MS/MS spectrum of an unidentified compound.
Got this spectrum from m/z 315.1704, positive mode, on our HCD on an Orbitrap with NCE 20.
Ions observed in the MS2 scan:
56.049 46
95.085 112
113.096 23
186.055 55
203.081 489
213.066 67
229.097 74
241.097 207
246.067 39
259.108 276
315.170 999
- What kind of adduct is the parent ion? [M+H]+
- Molecular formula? C18H22N2O3
- What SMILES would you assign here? Cn1c(=O)cc(C(=O)NC2CCOC(C)(C)C2)c2ccccc21
